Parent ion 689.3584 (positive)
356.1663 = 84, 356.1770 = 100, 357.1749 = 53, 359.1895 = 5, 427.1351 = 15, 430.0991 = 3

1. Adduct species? [2M+Na]+
2. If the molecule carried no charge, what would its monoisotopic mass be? 333.1841
3. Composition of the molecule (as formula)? C21H23N3O
4. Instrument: Bruker timsTOF Pro 2
5. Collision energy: 40 eV
6. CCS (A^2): 265.4
